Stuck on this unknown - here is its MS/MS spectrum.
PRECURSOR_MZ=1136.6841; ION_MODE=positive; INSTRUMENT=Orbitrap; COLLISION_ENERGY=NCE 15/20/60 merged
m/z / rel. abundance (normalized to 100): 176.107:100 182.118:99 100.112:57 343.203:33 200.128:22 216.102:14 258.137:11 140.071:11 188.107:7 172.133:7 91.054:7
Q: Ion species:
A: [M+NH4]+
Q: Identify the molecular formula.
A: C60H90N6O14
Q: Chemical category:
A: Organic acids and derivatives > Peptidomimetics > Depsipeptides
Q: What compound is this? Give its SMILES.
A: CC(C)CC1C(=O)OC(Cc2ccc(N3CCOCC3)cc2)C(=O)N(C)C(CC(C)C)C(=O)OC(C)C(=O)N(C)C(CC(C)C)C(=O)OC(Cc2ccc(N3CCOCC3)cc2)C(=O)N(C)C(CC(C)C)C(=O)OC(C)C(=O)N1C
Q: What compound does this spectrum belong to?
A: Emodepside
